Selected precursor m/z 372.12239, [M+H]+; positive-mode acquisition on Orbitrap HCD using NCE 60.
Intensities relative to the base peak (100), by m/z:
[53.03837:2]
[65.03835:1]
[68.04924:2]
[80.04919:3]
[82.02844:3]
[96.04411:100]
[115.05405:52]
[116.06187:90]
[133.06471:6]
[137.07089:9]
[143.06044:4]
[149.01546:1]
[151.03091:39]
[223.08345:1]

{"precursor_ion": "C18H19ClN5O2+", "formula": "C18H18ClN5O2", "rdbe": "12", "groups": "amide; benzene ring; aryl chloride", "smiles": "Cc1cc(Cn2nnc(C(=O)N3CCC3c3ccc(Cl)cc3)c2C)on1"}
